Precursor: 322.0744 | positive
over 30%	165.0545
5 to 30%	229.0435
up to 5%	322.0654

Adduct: [M+H]+
Formula: C15H15NO5S
Fragments: 165.0545 C9H9O3+
Name: methyl 3-[(3,4-dimethoxybenzoyl)amino]-2-thiophenecarboxylate
Smiles: COC(=O)c1sccc1NC(=O)c1ccc(OC)c(OC)c1
Instrument: Orbitrap ID-X
Collision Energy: NCE 20%
